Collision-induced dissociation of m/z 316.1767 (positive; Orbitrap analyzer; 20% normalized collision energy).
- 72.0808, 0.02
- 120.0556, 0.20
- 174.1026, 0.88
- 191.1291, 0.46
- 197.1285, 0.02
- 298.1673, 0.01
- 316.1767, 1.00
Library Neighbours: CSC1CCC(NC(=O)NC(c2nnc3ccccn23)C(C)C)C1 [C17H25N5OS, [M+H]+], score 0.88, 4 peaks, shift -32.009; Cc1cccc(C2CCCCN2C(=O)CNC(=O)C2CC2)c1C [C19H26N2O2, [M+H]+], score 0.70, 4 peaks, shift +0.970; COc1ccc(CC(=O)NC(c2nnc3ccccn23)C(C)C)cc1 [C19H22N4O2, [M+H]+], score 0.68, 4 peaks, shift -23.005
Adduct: [M+H]+
Formula: C16H21N5O2
Fragments: 191.1291 C10H15N4+, 174.1026 C10H12N3+, 120.0556 C6H6N3+
Smiles: CC(C)C(NC(=O)C1CCCC(=O)N1)c1nnc2ccccn12
